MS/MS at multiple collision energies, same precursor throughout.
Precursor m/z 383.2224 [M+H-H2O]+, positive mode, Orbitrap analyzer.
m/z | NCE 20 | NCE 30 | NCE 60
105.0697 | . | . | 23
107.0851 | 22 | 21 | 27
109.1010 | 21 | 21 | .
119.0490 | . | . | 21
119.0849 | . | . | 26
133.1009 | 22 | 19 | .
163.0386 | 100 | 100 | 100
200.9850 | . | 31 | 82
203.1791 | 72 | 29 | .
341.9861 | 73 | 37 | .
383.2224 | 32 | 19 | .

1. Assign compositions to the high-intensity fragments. 203.1791 C15H23+; 163.0386 C9H7O3+; 133.1009 C10H13+; 119.0849 C9H11+; 119.0490 C8H7O+; 109.1010 C8H13+; 107.0851 C8H11+; 105.0697 C8H9+
2. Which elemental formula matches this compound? C24H32O5
3. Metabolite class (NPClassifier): Shikimates and Phenylpropanoids > Coumarins
4. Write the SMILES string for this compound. CC1(O)CCC2C(C)(C)C(O)CCC2(C)C1COc1ccc2ccc(=O)oc2c1
5. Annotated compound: 7-[(2,6-dihydroxy-2,5,5,8a-tetramethyl-3,4,4a,6,7,8-hexahydro-1H-naphthalen-1-yl)methoxy]chromen-2-one
